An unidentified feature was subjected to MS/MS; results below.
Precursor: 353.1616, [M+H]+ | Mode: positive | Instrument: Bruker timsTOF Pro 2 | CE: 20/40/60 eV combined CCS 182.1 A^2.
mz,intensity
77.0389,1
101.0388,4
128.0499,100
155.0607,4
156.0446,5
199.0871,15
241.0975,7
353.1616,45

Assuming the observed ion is [M+H]+, M is 353.1616 - 1.0073 = 352.1543 Da.
Got 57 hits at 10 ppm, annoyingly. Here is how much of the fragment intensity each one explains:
C12H20N10OS +0.3 ppm, 95%
C16H21FN4O4 -1.0 ppm, 95%
C19H20N4O3 +2.2 ppm, 100%
C13H21N8O2P +5.2 ppm, 100%
C12H17FN10O2 +6.6 ppm, 100%
Tie-break: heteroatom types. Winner C19H20N4O3 (+2.2 ppm, RDBE 12); runner-up C13H21N8O2P needs more element kinds.
Annotated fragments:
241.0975 C14H13N2O2+, loss of C5H8N2O
199.0871 C12H11N2O+, loss of C7H10N2O2
156.0446 C10H6NO+, loss of C9H15N3O2
155.0607 C10H7N2+, loss of C9H14N2O3
128.0499 C9H6N+, loss of C10H15N3O3
Confirmed: CC(C)c1nnc(C2CN(C(=O)c3ccc4ccccc4n3)CCO2)o1 (C19H20N4O3).
